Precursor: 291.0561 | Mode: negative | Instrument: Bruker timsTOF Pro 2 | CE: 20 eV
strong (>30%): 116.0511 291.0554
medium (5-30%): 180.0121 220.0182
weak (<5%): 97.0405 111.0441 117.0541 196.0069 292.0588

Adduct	[M-H]-
Formula	C12H12N4O3S
Name	1-(4-cyanophenyl)-N-(5-ethyl-1,2,4-oxadiazol-3-yl)methanesulfonamide
Smiles	CCc1nc(NS(=O)(=O)Cc2ccc(C#N)cc2)no1
